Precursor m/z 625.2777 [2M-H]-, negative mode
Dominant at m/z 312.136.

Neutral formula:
C17H19N3O3
Interpreted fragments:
312.136 C17H18N3O3-
MS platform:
Bruker timsTOF Pro 2
Collision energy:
20 eV
CCS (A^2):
245.0
